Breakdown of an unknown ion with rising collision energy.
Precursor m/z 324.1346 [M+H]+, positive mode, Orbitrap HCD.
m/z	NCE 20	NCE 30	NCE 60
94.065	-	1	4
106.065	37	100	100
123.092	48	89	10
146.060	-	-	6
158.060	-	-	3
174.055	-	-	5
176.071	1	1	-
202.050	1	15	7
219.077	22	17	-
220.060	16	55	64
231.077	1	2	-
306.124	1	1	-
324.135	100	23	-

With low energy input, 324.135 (C18H18N3O3+) is the prominent product ion; with high energy input, 106.065 (C7H8N+) is.
Write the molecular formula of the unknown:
C18H17N3O3
Can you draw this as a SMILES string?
COc1ccc2c(=O)c(C(=O)NCCc3ccccn3)c[nH]c2c1
